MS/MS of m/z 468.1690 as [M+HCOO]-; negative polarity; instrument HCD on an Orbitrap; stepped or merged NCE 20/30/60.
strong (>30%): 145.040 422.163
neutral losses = CH2O2 (formic acid from the adduct) to 422.163
formula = C22H22FN5O3
groups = amide, urea, benzene ring, aryl fluoride
smiles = NC(=O)c1cc(NC(=O)N2CCCCCC2c2noc(-c3ccccc3)n2)ccc1F
